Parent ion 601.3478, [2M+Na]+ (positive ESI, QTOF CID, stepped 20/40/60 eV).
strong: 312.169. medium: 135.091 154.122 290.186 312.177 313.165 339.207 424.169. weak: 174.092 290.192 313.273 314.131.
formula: C16H23N3O2
groups: amide; methoxy; pyrimidine
smiles: COC1CCCN(C(=O)c2cnc(C)nc2C2CC2)CC1
